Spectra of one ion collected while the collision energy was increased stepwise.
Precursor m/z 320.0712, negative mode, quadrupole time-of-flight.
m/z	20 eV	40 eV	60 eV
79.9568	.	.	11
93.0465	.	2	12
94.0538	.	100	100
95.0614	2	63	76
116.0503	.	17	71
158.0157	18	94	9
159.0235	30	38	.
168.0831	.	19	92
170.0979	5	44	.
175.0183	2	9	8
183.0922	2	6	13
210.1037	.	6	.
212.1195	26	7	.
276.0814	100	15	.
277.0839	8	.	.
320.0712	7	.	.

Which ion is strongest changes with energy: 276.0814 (C13H14N3O2S-) at the low end, 94.0538 (C5H6N2-) at the high end.
Which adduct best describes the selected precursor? [M-H]-. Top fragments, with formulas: 276.0814 C13H14N3O2S-, 159.0235 C5H7N2O2S-, 158.0157 C5H6N2O2S-, 116.0503 C8H6N-, 95.0614 C5H7N2-, 94.0538 C5H6N2-, 93.0465 C5H5N2-, 79.9568 O3S-. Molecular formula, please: C14H15N3O4S. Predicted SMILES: Cc1c(S(=O)(=O)N2CCc3cccc(C(=O)O)c32)cnn1C.
